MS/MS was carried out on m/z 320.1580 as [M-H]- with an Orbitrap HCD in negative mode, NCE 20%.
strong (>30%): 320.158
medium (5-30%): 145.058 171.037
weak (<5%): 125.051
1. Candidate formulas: C17H21F2N3O (0.0 ppm), C9H23ClF3N7 (-0.9 ppm), C12H19N9O2 (-2.8 ppm), C14H28ClN3OS (+3.5 ppm); 13 CHNOPSFCl formulas within 5 ppm
2. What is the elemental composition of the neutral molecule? C17H21F2N3O
3. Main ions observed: 145.058 C6H7F2N2-, 125.051 C6H6FN2-
4. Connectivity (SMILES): C(=O)(Cn1nc(C(F)F)cc1C)Nc1ccc(C(C)CC)cc1
5. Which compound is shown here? N-(4-sec-butylphenyl)-2-[3-(difluoromethyl)-5-methyl-1H-pyrazol-1-yl]acetamide
